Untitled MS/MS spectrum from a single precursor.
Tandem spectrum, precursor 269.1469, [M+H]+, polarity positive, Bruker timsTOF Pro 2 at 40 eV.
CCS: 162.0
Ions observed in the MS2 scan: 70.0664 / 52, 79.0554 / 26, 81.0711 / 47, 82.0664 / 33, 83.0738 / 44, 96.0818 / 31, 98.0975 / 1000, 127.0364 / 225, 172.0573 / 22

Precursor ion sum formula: C14H19F2N2O+
Major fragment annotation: 127.0364 C7H5F2+; 98.0975 C6H12N+; 96.0818 C6H10N+; 83.0738 C5H9N+; 82.0664 C5H8N+; 81.0711 C6H9+; 70.0664 C4H8N+
Empirical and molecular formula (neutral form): C14H18F2N2O
Unsaturation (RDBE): 6
Candidate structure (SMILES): C1CCC(NC(=O)Cc2ccc(F)cc2F)C(C)N1
